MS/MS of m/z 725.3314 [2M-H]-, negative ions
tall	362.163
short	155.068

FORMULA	C20H21N5O2
FRAGMENTS	362.163 C20H20N5O2-
INSTRUMENT	Bruker timsTOF Pro 2
COLLISION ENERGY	40 eV
CCS	276.2
